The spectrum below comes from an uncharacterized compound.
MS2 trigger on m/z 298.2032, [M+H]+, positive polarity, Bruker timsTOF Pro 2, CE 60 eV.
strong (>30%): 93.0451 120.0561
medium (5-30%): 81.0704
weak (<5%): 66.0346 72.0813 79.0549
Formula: C17H23N5
Smiles: CC(C)C(NC1CCCC(C#N)C1)c1nnc2ccccn12
